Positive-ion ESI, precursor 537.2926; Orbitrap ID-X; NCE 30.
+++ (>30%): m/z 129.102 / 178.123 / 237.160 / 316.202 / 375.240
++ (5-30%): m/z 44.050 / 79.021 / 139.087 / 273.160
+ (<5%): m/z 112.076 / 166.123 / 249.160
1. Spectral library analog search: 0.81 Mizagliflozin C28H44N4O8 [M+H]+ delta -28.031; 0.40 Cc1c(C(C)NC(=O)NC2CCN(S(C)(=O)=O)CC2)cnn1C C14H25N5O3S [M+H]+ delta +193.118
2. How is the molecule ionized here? [M+H]+
3. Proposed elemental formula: C26H40N4O8
4. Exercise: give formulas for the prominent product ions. 375.240 C20H31N4O3+, 316.202 C18H26N3O2+, 237.160 C13H21N2O2+
5. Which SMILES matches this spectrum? Cc1cc(OCCCNCCC(N)=O)ccc1Cc1c(OC2OC(CO)C(O)C(O)C2O)n[nH]c1C(C)C
